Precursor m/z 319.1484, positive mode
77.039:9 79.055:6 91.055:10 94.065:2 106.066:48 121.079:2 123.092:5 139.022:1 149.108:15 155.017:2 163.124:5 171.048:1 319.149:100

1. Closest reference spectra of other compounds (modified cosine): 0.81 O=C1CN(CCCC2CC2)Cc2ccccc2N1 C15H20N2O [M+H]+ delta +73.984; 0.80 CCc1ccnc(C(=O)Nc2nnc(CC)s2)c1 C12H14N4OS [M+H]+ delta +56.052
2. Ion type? [M+H]+
3. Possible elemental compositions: C8H24FN6O2PS (+2.6 ppm), C17H22N2O2S (+2.9 ppm), C10H23FN2O8 (-8.6 ppm); 48 CHNOPSFCl formulas within 10 ppm
4. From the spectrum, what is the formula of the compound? C17H22N2O2S
5. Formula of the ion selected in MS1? C17H23N2O2S+
6. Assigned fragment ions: 149.108 C9H13N2+; 106.066 C7H8N+; 91.055 C7H7+; 79.055 C6H7+; 77.039 C6H5+
7. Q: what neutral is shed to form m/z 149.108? C8H10O2S
8. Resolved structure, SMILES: Cc1ccc(S(=O)(=O)CC(C)NCc2ccc(C)cn2)cc1
9. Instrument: Bruker timsTOF Pro 2
10. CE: stepped 20/40/60 eV
11. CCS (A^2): 175.0
